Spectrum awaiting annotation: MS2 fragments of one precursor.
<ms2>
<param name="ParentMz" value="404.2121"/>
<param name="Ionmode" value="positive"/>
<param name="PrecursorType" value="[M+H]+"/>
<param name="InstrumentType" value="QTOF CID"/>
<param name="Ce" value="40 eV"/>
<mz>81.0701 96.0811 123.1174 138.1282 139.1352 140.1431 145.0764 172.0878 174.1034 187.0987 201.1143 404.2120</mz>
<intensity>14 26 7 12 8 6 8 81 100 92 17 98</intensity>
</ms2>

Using [M+H]+, the arithmetic 404.2121 - 1.0073 gives 403.2048 Da for M.
Within 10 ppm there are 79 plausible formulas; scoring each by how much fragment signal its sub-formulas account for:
C20H26F5N3 +0.3 ppm, 100%
C18H23F2N9 +0.9 ppm, 100%
C20H29N5O2S +1.6 ppm, 100%
The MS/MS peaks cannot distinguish C20H29N5O2S from C20H26F5N3. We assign C20H29N5O2S (+1.6 ppm error, RDBE 9).
Key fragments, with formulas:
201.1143 C11H13N4+, loss of C9H17NO2S
187.0987 C10H11N4+, loss of C10H19NO2S
174.1034 C10H12N3+, loss of C10H18N2O2S
172.0878 C10H10N3+, loss of C10H20N2O2S
139.1352 C9H17N+, loss of C11H13N4O2S
138.1282 C9H16N+, loss of C11H14N4O2S
123.1174 C9H15+, loss of C11H15N5O2S
96.0811 C6H10N+, loss of C14H20N4O2S
81.0701 C6H9+, loss of C14H21N5O2S
Formula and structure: C20H29N5O2S; CC(c1ccc(-n2cncn2)cc1)N(C)S(=O)(=O)N1CCCC2CCCCC21
